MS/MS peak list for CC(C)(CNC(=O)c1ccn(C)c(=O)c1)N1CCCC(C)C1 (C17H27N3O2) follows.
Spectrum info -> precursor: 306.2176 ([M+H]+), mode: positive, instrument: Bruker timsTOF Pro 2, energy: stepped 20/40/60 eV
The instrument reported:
306.218 = 100 (C17H28N3O2+), 136.040 = 93 (C7H6NO2+), 207.113 = 86 (C11H15N2O2+), 100.112 = 50 (C6H14N+), 80.050 = 41 (C5H6N+), 108.045 = 33 (C6H6NO+), 78.034 = 9 (C5H4N+), 83.086 = 3 (C6H11+)
Collision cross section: 179.3
